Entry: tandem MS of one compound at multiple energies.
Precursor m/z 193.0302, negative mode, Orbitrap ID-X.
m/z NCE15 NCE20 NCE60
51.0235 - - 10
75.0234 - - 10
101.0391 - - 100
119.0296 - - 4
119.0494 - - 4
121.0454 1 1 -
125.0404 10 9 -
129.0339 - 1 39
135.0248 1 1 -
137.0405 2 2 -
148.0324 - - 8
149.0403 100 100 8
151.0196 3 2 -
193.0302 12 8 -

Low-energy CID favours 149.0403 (C9H6FO-), whereas high-energy CID favours 101.0391 (C8H5-).
adduct: [M-H]-
fragments: 149.0403 C9H6FO-; 129.0339 C9H5O-; 101.0391 C8H5-
formula: C10H7FO3
smiles: O=C(O)Cc1coc2cc(F)ccc12
name: 2-(6-fluoro-1-benzofuran-3-yl)acetic acid
